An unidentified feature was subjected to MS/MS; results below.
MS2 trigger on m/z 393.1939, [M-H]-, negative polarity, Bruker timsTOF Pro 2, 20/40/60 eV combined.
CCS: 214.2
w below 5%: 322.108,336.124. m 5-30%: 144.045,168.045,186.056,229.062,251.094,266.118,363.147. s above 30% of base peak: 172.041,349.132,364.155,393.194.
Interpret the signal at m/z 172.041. C10H6NO2-
What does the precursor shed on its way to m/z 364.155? C2H5
Anyone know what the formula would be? C22H26N4O3
What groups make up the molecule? amide; aniline nitrogen; benzene ring; pyridine; indole
SMILES: CCOc1cc2c(c3[nH]c(C(=O)NCc4ccc(N(C)C)nc4)cc13)OC(C)C2
